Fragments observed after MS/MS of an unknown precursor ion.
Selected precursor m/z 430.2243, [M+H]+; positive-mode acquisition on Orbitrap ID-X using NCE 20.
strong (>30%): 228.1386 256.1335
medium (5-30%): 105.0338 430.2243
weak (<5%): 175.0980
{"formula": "C25H27N5O2", "groups": "amide, benzene ring, pyrrolidine", "smiles": "c1nnc(-c2cccc(NC(=O)C3CC4CCCCC4N3C(=O)c3ccccc3)c2)n1C"}
